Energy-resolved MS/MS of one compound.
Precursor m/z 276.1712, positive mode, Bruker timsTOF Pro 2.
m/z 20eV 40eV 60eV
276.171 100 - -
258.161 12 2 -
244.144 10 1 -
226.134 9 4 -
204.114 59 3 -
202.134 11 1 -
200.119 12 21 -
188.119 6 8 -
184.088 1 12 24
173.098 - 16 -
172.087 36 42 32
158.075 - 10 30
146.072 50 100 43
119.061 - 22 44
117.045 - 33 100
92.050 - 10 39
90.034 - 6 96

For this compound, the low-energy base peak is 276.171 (C15H22N3O2+) and the high-energy base peak is 117.045 (C7H5N2+).
Adduct	[M+H]+
Fragments	258.161 C15H20N3O+; 244.144 C14H18N3O+; 204.114 C11H14N3O+; 202.134 C12H16N3+; 200.119 C12H14N3+; 184.088 C11H10N3+; 172.087 C10H10N3+; 146.072 C8H8N3+
Formula	C15H21N3O2
Smiles	COCC1CN(c2nc(C)ccc2C#N)CC(C)(C)O1
Name	2-[6-(methoxymethyl)-2,2-dimethylmorpholin-4-yl]-6-methylpyridine-3-carbonitrile
